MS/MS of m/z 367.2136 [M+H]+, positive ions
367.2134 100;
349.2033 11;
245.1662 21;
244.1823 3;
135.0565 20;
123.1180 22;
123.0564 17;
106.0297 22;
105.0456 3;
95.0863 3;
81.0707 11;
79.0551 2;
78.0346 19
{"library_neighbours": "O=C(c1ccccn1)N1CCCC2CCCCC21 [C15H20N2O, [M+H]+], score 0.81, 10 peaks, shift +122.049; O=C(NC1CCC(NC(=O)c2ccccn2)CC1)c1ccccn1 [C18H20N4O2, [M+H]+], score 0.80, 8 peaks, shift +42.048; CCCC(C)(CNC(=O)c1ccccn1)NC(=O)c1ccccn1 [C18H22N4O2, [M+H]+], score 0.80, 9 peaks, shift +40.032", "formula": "C21H26N4O2", "fragments": "245.1662 C15H21N2O+, 123.1180 C9H15+, 106.0297 C6H4NO+", "smiles": "CC1CC(C)(C)C(CNC(=O)c2ccccn2)C1NC(=O)c1ccccn1", "instrument": "Bruker timsTOF Pro 2", "collision_energy": "20/40/60 eV combined", "ccs": "191.2"}
